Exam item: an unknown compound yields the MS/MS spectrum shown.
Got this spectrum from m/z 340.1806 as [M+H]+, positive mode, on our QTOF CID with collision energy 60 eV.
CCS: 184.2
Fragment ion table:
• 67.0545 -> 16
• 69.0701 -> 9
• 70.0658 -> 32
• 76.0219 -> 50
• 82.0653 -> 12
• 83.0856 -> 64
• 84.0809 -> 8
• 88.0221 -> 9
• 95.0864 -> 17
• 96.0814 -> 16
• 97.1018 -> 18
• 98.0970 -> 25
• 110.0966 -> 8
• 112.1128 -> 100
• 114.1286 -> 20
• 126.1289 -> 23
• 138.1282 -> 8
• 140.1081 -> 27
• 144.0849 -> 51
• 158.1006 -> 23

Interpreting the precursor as [M+H]+ gives M = 340.1806 - 1.0073, i.e. 339.1733 Da.
Mass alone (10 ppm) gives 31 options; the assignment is C15H25N5O2S, error +1.3 ppm, RDBE 6.
Here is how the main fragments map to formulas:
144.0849 C7H14NS+, loss of C8H12N4O2
112.1128 C7H14N+, loss of C8H12N4O2S
83.0856 C6H11+, loss of C9H15N5O2S
76.0219 C2H6NS+, loss of C13H20N4O2
70.0658 C4H8N+, loss of C11H18N4O2S
It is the C15H25N5O2S compound drawn as CC1CC(C)CN(C(=O)CSc2nnnn2C2CCOCC2)C1.
